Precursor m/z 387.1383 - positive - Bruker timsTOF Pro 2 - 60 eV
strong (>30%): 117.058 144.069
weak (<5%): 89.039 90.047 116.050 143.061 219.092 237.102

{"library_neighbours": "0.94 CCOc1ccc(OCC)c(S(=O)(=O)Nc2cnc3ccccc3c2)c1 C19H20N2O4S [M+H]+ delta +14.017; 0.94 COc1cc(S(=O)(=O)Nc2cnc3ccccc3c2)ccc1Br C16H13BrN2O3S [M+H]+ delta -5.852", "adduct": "[M+H]+", "neutral_mass": "386.1300", "candidate_formulas": "C11H24FN6O4PS (+2.3 ppm), C20H22N2O4S (+2.6 ppm), C11H22N4O11 (+6.5 ppm), C26H17F3 (+7.2 ppm); 140 CHNOPSFCl formulas within 10 ppm", "formula": "C20H22N2O4S", "fragments": "144.069 C9H8N2+, 143.061 C9H7N2+", "smiles": "CCOc1cc(S(=O)(=O)Nc2cnc3ccccc3c2)c(OCC)cc1C"}
